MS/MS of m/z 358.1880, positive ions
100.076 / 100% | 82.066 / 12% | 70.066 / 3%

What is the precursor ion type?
[M+H]+
Formula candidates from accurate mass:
C17H31Cl2F2N (+1.6 ppm), C18H23N5O3 (+1.8 ppm), C13H24ClN9O (+4.2 ppm), C11H28N5O6P (+8.4 ppm); 46 CHNOPSFCl formulas within 10 ppm
Deduce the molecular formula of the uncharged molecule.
C18H23N5O3
Give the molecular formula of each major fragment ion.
100.076 C5H10NO+; 82.066 C5H8N+
Please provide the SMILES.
O=C(c1coc(CN2CCC(O)C2)n1)N1CCN(c2ccccn2)CC1
Instrument:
Bruker timsTOF Pro 2
Collision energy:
60 eV
CCS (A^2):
177.6
